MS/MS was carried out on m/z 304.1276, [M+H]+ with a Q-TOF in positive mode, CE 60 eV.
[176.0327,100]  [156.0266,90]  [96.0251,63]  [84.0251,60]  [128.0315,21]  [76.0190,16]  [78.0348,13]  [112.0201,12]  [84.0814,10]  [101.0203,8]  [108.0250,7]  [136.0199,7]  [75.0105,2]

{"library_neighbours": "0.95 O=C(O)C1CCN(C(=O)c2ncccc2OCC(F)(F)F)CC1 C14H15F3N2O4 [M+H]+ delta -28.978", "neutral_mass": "303.1195", "formula": "C13H16F3N3O2", "precursor_ion": "C13H17F3N3O2+", "fragments": "176.0327 C7H5F3NO+; 136.0199 C7H3FNO+; 84.0814 C5H10N+", "diagnostic_ions": "84.0814 = tetrahydropyridinium (piperidine type)", "smiles": "NC1CCN(C(=O)c2ncccc2OCC(F)(F)F)CC1"}
